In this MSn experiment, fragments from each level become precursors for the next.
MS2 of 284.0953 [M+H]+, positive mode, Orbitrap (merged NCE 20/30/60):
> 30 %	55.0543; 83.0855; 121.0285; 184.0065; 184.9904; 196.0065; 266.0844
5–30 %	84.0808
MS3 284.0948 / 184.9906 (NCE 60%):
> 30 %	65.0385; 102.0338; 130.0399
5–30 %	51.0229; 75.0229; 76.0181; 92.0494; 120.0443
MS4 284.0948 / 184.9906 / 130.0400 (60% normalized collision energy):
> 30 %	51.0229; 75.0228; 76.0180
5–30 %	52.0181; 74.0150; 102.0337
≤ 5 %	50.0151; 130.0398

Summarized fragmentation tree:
C13H18NO4S+, minus C6H13N gives C7H5O4S+
Deduce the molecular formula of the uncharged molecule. C13H17NO4S. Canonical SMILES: O=S(=O)(c1ccccc1C(=O)O)N1CCCCC1C.
